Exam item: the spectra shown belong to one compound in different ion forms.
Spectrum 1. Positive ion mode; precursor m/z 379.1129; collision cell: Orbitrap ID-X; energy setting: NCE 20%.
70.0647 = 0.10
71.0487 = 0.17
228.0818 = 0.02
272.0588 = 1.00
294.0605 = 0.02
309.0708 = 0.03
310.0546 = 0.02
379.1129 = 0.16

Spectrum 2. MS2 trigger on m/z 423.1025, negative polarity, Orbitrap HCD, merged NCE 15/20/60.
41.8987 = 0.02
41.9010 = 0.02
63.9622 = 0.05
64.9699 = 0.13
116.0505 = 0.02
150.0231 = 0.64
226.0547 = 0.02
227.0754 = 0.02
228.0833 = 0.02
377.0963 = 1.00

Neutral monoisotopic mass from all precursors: 378.1056 from 379.1129 as [M+H]+, 378.1043 from 423.1025 as [M+HCOO]-.
Elemental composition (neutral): C18H19FN2O4S. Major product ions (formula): from the [M+HCOO]- precursor, 377.0963 C18H18FN2O4S-; 150.0231 C4H8NO3S-; 64.9699 HO2S-; 63.9622 O2S-. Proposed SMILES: Cc1cc(NC(=O)c2cccc(S(=O)(=O)NC3CCOC3)c2)ccc1F.
